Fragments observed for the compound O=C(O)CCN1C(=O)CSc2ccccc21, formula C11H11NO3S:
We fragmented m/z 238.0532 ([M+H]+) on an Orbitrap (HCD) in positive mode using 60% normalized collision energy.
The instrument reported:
STRONG at m/z 150.0371,117.0571,55.0176.
MEDIUM at m/z 166.0322,148.0214,136.0214,109.0104,106.0648.
WEAK at m/z 149.0293,116.0493,70.9947.
